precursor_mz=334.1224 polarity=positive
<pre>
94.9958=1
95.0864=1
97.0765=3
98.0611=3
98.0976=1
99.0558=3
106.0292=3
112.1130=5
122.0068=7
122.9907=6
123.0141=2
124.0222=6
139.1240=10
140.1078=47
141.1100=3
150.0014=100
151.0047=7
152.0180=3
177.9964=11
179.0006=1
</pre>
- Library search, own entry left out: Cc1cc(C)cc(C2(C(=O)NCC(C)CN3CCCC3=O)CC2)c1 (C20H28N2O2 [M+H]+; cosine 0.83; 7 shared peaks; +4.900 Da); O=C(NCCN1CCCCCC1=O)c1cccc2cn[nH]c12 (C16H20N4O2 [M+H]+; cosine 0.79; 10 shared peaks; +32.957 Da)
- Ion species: [M+H]+
- Formulas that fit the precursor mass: C12H22ClF2NO5 (-1.0 ppm), C16H19N3O3S (+1.2 ppm), C15H24ClNO3S (-4.3 ppm), C18H20ClNO3 (+5.9 ppm), C14H18F3N3OS (+8.6 ppm); 66 CHNOPSFCl formulas within 10 ppm
- Elemental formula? C16H19N3O3S
- Which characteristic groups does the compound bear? amide, lactam, furan, thiazole
- Tentative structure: O=C(NCCN1CCCCCC1=O)c1cnc(-c2ccco2)s1
- Instrument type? Bruker timsTOF Pro 2
- Collision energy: 60 eV
- CCS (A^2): 180.5
